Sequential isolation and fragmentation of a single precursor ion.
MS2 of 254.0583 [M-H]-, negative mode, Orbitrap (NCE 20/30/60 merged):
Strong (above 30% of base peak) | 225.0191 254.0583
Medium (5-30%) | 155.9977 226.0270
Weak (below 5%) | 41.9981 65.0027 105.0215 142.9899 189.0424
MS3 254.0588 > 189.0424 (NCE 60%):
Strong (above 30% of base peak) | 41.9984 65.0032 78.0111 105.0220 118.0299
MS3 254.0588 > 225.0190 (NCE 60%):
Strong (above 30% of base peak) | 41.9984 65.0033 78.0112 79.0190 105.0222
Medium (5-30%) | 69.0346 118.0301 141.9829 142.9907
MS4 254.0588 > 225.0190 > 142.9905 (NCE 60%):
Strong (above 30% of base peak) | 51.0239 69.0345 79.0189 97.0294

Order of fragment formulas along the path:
C12H13ClNO3- -(C2H6Cl)-> C10H7NO3-
C12H13ClNO3- -(C2H5)-> C10H8ClNO3- -(C4H4NO)-> C6H4ClO2-
- Suggest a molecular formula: C12H14ClNO3
- Identified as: 3-chloro-N-cyclopropyl-5-ethoxy-4-hydroxybenzamide
- Proposed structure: CCOc1cc(C(=O)NC2CC2)cc(Cl)c1O
